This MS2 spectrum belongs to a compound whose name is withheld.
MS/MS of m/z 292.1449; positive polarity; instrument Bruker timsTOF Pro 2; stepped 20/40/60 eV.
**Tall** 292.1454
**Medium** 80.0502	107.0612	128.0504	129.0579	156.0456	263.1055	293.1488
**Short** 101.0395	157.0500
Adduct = [M+H]+
Formula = C18H17N3O
Smiles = c1cnc2ccc(C(=O)NC(CC)c3ccncc3)cc2c1
